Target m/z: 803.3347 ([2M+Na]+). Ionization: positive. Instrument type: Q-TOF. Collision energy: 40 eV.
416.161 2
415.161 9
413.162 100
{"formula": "C19H26N4O3S", "precursor_ion": "C38H52N8NaO6S2+", "rdbe": "9"}
